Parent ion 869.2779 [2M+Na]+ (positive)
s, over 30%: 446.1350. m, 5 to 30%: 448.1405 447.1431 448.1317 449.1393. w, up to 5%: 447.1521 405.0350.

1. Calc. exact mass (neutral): 423.1462
2. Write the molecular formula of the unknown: C22H22ClN5O2
3. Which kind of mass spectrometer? Bruker timsTOF Pro 2
4. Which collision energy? 20/40/60 eV combined
5. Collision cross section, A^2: 272.9
